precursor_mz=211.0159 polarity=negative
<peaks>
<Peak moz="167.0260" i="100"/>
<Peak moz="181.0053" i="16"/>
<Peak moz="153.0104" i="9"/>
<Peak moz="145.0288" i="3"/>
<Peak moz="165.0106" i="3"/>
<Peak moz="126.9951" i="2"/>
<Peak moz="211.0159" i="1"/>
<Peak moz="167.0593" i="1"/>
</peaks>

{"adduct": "[M-H]-", "formula": "C10H9ClO3", "smiles": "O=C(O)C1CCOc2ccc(Cl)cc21", "instrument": "Orbitrap ID-X", "collision_energy": "20% (normalized)"}
